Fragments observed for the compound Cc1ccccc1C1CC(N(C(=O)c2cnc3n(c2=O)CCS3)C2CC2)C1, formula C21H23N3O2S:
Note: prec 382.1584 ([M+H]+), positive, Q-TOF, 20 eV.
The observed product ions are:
# large (over 30%)
181.0074 [C7H5N2O2S+], 145.1018 [C11H13+]
# medium (5 to 30%)
382.1590 [C21H24N3O2S+], 238.0650
# small (up to 5%)
183.0041
